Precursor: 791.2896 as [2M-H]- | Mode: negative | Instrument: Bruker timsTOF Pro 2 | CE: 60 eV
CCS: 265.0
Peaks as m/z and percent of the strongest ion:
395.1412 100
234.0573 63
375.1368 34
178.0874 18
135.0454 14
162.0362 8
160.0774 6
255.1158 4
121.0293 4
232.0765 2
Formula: C22H21FN2O4
Fragments: 395.1412 C22H20FN2O4-, 178.0874 C10H12NO2-, 135.0454 C8H7O2-
Smiles: O=C(CCc1ncc(-c2ccccc2F)o1)N1CCOC(c2cccc(O)c2)C1
Name: 3-[5-(2-fluorophenyl)-1,3-oxazol-2-yl]-1-[2-(3-hydroxyphenyl)morpholin-4-yl]propan-1-one
